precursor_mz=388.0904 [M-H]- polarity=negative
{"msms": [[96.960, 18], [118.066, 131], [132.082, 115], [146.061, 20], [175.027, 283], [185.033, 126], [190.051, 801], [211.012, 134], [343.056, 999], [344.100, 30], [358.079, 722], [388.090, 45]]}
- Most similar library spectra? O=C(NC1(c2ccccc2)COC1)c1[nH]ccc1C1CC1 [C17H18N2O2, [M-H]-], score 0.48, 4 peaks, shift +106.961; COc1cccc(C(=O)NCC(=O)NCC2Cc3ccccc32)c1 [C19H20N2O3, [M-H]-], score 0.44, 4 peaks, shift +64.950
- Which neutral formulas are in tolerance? C10H21Cl2N7O5 (-1.1 ppm), C12H11F4N9O2 (+1.3 ppm), C19H14F3N3O3 (-2.7 ppm), C14H26ClFNO4PS (-4.1 ppm); 76 CHNOPSFCl formulas within 5 ppm
- Neutral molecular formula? C19H14F3N3O3
- Please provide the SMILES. CN1C(=O)N(c2ccc(C#N)c(C(F)(F)F)c2)C(=O)C1(CO)c1ccccc1
- Which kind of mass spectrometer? Orbitrap ID-X
- CE: 30% (normalized)
